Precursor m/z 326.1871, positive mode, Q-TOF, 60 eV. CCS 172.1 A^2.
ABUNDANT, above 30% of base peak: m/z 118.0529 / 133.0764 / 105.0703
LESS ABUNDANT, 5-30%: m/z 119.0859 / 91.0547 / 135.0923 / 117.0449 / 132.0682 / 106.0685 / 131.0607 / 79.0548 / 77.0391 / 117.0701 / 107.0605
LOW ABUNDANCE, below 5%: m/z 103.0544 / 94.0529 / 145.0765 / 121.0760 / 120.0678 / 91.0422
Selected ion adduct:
[M+H]+
Deduce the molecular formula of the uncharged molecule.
C19H23N3O2
Structure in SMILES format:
c1(C)ccccc1CCC(=O)NC1(c2ncccn2)CCOCC1
